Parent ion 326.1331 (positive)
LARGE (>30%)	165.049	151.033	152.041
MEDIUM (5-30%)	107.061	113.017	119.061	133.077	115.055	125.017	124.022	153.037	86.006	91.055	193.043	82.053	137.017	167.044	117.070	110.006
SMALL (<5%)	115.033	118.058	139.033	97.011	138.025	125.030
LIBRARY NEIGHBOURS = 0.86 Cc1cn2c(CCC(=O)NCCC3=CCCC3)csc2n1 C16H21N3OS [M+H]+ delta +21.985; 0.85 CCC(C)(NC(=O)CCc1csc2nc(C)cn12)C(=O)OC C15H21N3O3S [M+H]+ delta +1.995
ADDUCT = [M+H]+
FORMULA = C18H19N3OS
FRAGMENTS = 193.043 C9H9N2OS+; 165.049 C8H9N2S+; 152.041 C7H8N2S+; 151.033 C7H7N2S+; 137.017 C6H5N2S+; 125.017 C5H5N2S+; 115.055 C9H7+; 91.055 C7H7+
GROUPS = amide, benzene ring, imidazole, thiazole
SMILES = Cc1cn2c(CCC(=O)NCC3Cc4ccccc43)csc2n1
INSTRUMENT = Bruker timsTOF Pro 2
COLLISION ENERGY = 60 eV
CCS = 175.7
